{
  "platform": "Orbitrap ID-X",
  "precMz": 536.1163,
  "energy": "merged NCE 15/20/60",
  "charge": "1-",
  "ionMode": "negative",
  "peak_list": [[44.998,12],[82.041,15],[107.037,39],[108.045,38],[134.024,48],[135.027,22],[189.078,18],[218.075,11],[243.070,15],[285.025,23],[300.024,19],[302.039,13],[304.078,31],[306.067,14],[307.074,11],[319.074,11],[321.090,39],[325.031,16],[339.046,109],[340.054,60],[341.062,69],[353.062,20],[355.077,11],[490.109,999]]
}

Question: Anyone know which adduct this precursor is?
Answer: [M+HCOO]-
Question: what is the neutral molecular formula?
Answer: C25H22ClN5O2S
Question: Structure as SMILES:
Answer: Cc1sc2c(c1C)C(c1ccc(Cl)cc1)=NC(CC(=O)Nc1ccc(O)cc1)c1nnc(C)n1-2
Question: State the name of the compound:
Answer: birabresib
